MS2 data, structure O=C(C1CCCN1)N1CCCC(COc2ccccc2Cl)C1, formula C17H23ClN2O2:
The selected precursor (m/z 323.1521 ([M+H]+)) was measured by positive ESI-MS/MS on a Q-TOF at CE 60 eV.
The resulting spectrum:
m/z 226.0991 | i 0.036
m/z 141.0109 | i 0.020
m/z 98.0970 | i 0.229
m/z 84.0816 | i 0.158
m/z 83.0736 | i 0.026
m/z 82.0658 | i 0.020
m/z 81.0701 | i 0.033
m/z 79.0547 | i 0.047
m/z 70.0660 | i 1.000
m/z 68.0498 | i 0.028
CCS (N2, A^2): 170.1
